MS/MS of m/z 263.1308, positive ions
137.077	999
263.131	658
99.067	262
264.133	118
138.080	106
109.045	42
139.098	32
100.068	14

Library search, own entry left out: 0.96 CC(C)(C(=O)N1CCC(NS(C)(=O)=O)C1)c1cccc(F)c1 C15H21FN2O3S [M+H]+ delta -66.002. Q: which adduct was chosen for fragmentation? [M+H]+. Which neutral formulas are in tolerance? C15H19ClN2 (-0.6 ppm), C5H17ClF2N8 (+0.9 ppm), C12H22O4S (-1.4 ppm), C13H15FN4O (+2.0 ppm), C7H17F3N4O3 (-6.7 ppm); 15 CHNOPSFCl formulas within 10 ppm. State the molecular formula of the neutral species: C13H15FN4O. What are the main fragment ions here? 139.098 C6H11N4+, 137.077 C9H10F+, 109.045 C7H6F+, 99.067 C3H7N4+. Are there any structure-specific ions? 109.045 = fluorobenzyl. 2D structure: Cn1cnnc1NC(=O)C(C)(C)c1ccc(F)cc1. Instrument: Bruker timsTOF Pro 2. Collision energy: 20 eV. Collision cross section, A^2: 157.4.
